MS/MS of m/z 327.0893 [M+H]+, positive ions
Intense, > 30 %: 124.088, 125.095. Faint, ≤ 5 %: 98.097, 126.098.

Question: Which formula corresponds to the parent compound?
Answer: C14H13F3N4S
Question: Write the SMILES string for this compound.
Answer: CCc1nnc(CSc2ccc(C#N)c(C(F)(F)F)c2)n1C
Question: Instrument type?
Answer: Bruker timsTOF Pro 2
Question: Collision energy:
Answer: 40 eV
Question: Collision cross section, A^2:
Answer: 169.5
